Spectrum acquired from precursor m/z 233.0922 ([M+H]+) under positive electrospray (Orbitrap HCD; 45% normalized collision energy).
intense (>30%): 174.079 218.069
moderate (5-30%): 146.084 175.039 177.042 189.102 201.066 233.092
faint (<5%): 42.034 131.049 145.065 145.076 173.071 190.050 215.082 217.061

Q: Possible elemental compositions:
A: C12H12N2O3 (+0.6 ppm), C10H14F2N2S (+1.5 ppm), C7H13ClN6O (+4.3 ppm), C9H13FN2O4 (-4.4 ppm); 7 CHNOPSFCl formulas within 5 ppm
Q: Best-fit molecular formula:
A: C12H12N2O3
Q: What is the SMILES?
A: COc1ccc(C(=O)O)cc1-c1ccn(C)n1
